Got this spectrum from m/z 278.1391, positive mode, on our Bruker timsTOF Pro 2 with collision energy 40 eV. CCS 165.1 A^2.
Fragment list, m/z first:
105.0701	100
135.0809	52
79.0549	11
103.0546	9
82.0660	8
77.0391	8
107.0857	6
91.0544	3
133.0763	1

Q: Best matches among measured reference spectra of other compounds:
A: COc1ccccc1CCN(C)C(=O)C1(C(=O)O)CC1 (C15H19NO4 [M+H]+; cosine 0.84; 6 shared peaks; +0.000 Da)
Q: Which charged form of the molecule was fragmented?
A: [M+H]+
Q: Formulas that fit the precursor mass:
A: C8H19N7O2S (-1.0 ppm), C15H19NO4 (+1.5 ppm), C9H20N5O3P (+5.2 ppm); 15 CHNOPSFCl formulas within 10 ppm
Q: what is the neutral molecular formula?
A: C15H19NO4
Q: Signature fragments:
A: 77.0391 = phenyl
Q: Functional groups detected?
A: carboxylic acid; amide; benzene ring
Q: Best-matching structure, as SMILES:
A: C1CCC1(NC(=O)COc1ccc(C)cc1C)C(=O)O
Q: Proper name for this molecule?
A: 1-[2-(2,4-dimethylphenoxy)acetamido]cyclobutane-1-carboxylic acid
